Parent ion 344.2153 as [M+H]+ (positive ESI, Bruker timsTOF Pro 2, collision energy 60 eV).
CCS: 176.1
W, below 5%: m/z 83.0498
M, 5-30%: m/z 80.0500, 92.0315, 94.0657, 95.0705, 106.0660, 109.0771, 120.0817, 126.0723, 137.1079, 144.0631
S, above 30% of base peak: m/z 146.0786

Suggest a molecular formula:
C17H27F2N3O2
Main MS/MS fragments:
146.0786 C7H10F2N+; 137.1079 C8H13N2+; 94.0657 C6H8N+; 92.0315 C3H4F2N+; 83.0498 C5H7O+; 80.0500 C5H6N+
In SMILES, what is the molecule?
CC1(C)CC(c2noc(CC3CCN(CC(F)F)CC3)n2)CCO1
